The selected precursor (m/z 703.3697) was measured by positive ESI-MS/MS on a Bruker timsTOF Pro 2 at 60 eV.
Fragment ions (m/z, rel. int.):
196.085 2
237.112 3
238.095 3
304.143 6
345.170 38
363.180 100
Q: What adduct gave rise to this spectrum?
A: [2M+Na]+
Q: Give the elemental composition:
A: C19H24N4O2
Q: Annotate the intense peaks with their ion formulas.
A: 363.180 C19H24N4NaO2+, 345.170 C19H22N4NaO+, 304.143 C17H19N3NaO+
Q: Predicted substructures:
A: amide, benzene ring, pyrazole
Q: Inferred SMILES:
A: CC(=O)NC1(C(=O)Nc2cc(C)n(-c3ccccc3)n2)CCCCC1
